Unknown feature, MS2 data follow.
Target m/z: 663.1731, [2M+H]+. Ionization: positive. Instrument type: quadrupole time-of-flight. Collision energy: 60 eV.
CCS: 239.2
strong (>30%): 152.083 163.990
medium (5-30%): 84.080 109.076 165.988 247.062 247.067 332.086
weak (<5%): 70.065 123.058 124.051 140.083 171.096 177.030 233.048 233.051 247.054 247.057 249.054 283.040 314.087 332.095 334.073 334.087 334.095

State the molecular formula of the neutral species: C15H14ClN5O2
Groups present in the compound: amide; nitrile; benzene ring; piperidine; aryl chloride
Annotation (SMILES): [nH]1[nH]c(C2CCCCN2C(=O)c2cc(C#N)ccc2Cl)nc1=O
